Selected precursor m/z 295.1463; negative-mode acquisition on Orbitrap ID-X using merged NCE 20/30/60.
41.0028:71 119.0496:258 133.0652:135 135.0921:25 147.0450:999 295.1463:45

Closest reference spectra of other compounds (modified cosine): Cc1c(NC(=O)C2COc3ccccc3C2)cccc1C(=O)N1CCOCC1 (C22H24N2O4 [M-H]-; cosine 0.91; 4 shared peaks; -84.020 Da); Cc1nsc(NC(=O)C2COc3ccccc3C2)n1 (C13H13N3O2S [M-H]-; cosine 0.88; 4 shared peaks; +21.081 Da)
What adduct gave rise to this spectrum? [M-H]-
Candidate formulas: C13H23F3N2S (+0.6 ppm), C11H20N8S (+1.4 ppm), C16H25O3P (-1.9 ppm), C18H20N2O2 (+3.7 ppm); 12 CHNOPSFCl formulas within 5 ppm
Neutral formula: C18H20N2O2
Determine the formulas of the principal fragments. 147.0450 C9H7O2-; 133.0652 C9H9O-; 119.0496 C8H7O-; 41.0028 C2HO-
Connectivity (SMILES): CNCc1cccc(NC(=O)C2COc3ccccc3C2)c1
Chemical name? N-{3-[(methylamino)methyl]phenyl}-3,4-dihydro-2H-1-benzopyran-3-carboxamide
